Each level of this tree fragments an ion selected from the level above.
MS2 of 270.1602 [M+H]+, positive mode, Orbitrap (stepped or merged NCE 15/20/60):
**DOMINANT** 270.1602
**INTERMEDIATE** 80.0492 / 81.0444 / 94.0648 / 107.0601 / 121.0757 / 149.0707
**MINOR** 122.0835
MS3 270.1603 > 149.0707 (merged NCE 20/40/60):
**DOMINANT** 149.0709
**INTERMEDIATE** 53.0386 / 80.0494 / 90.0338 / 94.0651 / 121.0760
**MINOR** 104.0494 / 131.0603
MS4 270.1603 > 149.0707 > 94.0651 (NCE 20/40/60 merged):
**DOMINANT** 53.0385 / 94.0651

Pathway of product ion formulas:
C16H20N3O+ -(C8H11N)-> C8H9N2O+ -(C2HNO)-> C6H8N+
Which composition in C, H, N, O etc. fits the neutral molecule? C16H19N3O. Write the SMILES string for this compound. Cc1ccc(NC(=O)C2CC2c2cncn2C)cc1C.
